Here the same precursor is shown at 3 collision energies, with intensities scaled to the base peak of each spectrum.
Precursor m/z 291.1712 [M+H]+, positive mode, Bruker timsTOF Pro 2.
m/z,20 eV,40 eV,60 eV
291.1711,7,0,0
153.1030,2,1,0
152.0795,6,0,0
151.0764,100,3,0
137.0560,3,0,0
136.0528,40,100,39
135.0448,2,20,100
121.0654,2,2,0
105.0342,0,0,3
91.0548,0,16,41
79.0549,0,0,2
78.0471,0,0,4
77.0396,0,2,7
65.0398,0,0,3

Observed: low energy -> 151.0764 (C9H11O2+) base peak; high energy -> 135.0448 (C8H7O2+) base peak.
fragments: 151.0764 C9H11O2+, 136.0528 C8H8O2+, 135.0448 C8H7O2+, 91.0548 C7H7+
formula: C16H22N2O3
smiles: O(C)c1cccc(CNc2cc(C(C)(C)C)on2)c1OC
name: 5-tert-butyl-N-[(2,3-dimethoxyphenyl)methyl]-1,2-oxazol-3-amine
